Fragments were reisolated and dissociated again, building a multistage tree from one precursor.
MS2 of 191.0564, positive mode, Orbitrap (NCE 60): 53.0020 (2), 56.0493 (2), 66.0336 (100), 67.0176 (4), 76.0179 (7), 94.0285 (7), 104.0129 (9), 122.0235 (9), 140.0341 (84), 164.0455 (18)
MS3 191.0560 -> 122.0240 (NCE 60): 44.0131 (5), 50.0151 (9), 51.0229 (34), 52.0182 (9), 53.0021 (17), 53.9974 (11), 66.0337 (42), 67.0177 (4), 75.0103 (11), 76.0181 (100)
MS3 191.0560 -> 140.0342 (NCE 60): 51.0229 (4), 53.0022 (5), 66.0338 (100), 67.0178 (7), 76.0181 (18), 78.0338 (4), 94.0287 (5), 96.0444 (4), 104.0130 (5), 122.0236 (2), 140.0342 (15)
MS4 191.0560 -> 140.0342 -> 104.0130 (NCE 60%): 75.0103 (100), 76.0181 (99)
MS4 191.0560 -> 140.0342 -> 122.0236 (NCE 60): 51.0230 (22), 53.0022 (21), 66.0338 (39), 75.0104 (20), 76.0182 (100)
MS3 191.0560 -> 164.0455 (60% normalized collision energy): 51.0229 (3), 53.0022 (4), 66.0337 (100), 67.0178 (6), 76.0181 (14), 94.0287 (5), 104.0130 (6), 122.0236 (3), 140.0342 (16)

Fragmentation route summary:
C8H7N4O2+ -(C2H3N3)-> C6H4NO2+
C8H7N4O2+ -(CHN)-> C7H6N3O2+
adduct	[M+H]+
formula	C8H6N4O2
smiles	O=C(O)c1ccnc(-n2cncn2)c1
